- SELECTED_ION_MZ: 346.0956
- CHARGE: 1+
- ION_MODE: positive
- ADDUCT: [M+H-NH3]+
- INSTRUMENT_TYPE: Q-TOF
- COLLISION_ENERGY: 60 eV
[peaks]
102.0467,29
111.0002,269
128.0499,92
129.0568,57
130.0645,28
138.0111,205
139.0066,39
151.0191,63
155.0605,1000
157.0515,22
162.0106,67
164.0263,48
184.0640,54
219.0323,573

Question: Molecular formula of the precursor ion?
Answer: C17H17ClN3O3+
Question: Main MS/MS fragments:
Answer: 219.0323 C11H8ClN2O+, 155.0605 C10H7N2+, 111.0002 C6H4Cl+
Question: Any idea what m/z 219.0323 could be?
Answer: C11H8ClN2O+
Question: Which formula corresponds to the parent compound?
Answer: C17H19ClN4O3
Question: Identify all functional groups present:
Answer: amide; benzene ring; morpholine; pyrazole; aryl chloride
Question: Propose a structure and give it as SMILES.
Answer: Cc1cn(-c2ccccc2Cl)nc1C(=O)N1CCOC(C)C1C(N)=O
Question: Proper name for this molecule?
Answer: (2R,3S)-4-[1-(2-chlorophenyl)-4-methyl-1H-pyrazole-3-carbonyl]-2-methylmorpholine-3-carboxamide
